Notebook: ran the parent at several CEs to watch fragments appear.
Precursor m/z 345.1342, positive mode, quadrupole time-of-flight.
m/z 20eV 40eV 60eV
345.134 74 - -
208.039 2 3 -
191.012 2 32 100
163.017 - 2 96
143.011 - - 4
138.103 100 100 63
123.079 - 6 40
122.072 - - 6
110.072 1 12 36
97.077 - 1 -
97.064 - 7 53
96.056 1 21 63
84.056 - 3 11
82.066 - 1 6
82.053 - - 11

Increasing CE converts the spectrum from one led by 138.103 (C7H12N3+) to one led by 191.012 (C8H3F4O+).
{"adduct": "[M+H]+", "fragments": "191.012 C8H3F4O+; 138.103 C7H12N3+; 96.056 C4H6N3+; 84.056 C3H6N3+", "formula": "C15H16F4N4O", "smiles": "Cc1nnc(C(NC(=O)c2cccc(C(F)(F)F)c2F)C(C)C)[nH]1", "name": "2-fluoro-N-[2-methyl-1-(5-methyl-4H-1,2,4-triazol-3-yl)propyl]-3-(trifluoromethyl)benzamide"}
